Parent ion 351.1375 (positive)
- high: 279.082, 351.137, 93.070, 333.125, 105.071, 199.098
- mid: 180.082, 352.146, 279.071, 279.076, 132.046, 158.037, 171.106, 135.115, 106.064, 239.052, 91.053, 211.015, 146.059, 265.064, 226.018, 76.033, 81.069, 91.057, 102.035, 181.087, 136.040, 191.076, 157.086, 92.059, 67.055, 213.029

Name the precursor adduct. [M+H]+. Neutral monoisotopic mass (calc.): 350.1300. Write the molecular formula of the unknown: C17H22N2O4S. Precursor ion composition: C17H23N2O4S+. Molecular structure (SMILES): NS(=O)(=O)c1ccc(N2CCCC3(CC=CCC3)C2)c(C(=O)O)c1. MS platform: Bruker timsTOF Pro 2. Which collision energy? stepped 20/40/60 eV. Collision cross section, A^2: 268.7.
